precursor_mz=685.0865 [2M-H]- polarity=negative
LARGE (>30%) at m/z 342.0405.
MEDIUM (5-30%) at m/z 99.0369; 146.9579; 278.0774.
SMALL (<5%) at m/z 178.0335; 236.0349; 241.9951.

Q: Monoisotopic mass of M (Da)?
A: 343.0461
Q: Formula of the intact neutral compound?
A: C13H14FN3O3S2
Q: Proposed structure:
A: Cc1[nH]nc(C(=O)NC2CC(C)S(=O)(=O)c3sccc32)c1F
Q: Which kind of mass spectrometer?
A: Bruker timsTOF Pro 2
Q: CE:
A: stepped 20/40/60 eV
Q: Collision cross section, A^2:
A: 237.3
